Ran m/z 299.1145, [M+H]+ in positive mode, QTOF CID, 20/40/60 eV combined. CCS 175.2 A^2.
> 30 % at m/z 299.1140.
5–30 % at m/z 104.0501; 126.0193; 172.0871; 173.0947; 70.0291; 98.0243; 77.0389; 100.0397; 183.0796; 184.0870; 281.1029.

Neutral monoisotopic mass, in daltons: 298.1066. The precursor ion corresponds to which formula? C15H15N4O3+. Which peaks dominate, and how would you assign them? 172.0871 C10H10N3+, 126.0193 C5H4NO3+, 70.0291 C3H4NO+. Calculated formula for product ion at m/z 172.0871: C10H10N3+. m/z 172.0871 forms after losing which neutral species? C5H5NO3. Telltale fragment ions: 77.0389 = phenyl. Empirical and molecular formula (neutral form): C15H14N4O3. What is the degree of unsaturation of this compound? 11. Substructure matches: amide; methoxy; benzene ring; pyrazole. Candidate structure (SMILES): Cc1nn(-c2ccccc2)cc1NC(=O)c1cc(OC)no1.
